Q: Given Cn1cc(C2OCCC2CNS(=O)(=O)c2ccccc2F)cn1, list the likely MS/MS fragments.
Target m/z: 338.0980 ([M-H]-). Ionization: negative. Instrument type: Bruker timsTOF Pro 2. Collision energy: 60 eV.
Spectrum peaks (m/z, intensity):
75.0231/37|77.0390/16|77.9647/26|95.0298/100|110.0410/88|111.0244/13|141.0009/39|153.9952/26
CCS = 188.6
